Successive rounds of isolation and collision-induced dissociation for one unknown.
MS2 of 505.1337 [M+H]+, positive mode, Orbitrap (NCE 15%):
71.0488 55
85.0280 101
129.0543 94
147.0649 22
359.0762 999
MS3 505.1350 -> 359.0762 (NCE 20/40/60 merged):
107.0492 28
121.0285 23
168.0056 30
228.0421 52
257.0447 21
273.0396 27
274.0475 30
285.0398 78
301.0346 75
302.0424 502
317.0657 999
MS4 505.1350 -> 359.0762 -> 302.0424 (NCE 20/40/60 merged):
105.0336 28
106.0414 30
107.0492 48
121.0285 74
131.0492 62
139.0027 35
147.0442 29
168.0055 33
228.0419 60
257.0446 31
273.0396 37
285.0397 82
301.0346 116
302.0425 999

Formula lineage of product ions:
C24H25O12+ -(C6H10O4)-> C18H15O8+ -(C3H5O)-> C15H10O7+
Question: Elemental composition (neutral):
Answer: C24H24O12
Question: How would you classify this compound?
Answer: Flavonoids / Flavonoid glycosides
Question: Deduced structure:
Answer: COc1cc(O)c2c(=O)c(OC3OC(C)C(O)C(O)C3O)c(-c3ccc(O)cc3)oc2c1OC(C)=O
